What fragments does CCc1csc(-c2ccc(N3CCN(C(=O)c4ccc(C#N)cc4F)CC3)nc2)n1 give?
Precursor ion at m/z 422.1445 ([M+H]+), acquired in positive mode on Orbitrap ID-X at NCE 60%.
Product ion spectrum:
> 30 %: m/z 148.019 [C8H3FNO+]
5–30 %: m/z 191.062 [C10H8FN2O+] / 205.067 [C10H11N3S+] / 206.074 [C10H12N3S+] / 218.075 [C11H12N3S+] / 230.074 [C12H12N3S+] / 232.090 [C12H14N3S+]
≤ 5 %: m/z 204.059 [C10H10N3S+] / 217.075 / 219.082 [C11H13N3S+] / 244.090 [C13H14N3S+]
